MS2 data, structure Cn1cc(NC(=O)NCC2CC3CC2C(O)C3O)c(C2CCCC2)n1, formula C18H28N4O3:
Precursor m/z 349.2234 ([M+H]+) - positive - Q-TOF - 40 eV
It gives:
m/e | INTENSITY
93.070 | 10
95.086 | 6
122.097 | 9
124.051 | 31
140.108 | 12
141.078 | 6
166.135 | 7
192.114 | 100
CCS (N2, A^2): 190.4
